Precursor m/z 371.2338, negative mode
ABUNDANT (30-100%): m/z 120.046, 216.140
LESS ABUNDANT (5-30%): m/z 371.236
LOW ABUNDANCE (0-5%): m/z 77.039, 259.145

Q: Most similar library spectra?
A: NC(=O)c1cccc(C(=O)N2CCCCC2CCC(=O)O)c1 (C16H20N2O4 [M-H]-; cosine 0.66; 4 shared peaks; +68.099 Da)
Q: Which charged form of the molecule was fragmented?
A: [M-H]-
Q: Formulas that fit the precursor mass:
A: C22H32N2O3 (-0.6 ppm), C13H34FN6O3P (-0.9 ppm), C22H35ClF2 (+4.1 ppm), C18H36N4S2 (+7.9 ppm), C22H32F4 (-7.9 ppm); 29 CHNOPSFCl formulas within 10 ppm
Q: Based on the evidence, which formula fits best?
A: C22H32N2O3
Q: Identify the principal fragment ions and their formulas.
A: 216.140 C14H18NO-, 120.046 C7H6NO-
Q: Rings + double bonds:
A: 8
Q: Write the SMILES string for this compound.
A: CCC1(C(=O)NCC2CCCCC2O)CCN(C(=O)c2ccccc2)CC1
Q: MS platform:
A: Bruker timsTOF Pro 2
Q: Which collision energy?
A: 40 eV
Q: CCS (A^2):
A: 198.5
